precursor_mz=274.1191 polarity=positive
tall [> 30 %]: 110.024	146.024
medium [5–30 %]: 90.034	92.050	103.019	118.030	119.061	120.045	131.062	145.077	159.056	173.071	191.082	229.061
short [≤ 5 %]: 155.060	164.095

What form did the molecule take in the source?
[M+H]+
State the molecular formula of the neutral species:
C14H15N3O3
Assigned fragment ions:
173.071 C10H9N2O+, 146.024 C8H4NO2+, 145.077 C9H9N2+, 120.045 C7H6NO+, 118.030 C7H4NO+, 110.024 C5H4NO2+, 92.050 C6H6N+, 90.034 C6H4N+
Functional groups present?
amide; benzene ring
Enter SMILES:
c1(C(=O)Nc2cccc(C(=O)NCC)c2)cc(C)on1
Any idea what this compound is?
N-[3-(ethylcarbamoyl)phenyl]-5-methyl-1,2-oxazole-3-carboxamide
MS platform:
Bruker timsTOF Pro 2
Which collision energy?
40 eV
Collision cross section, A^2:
167.4
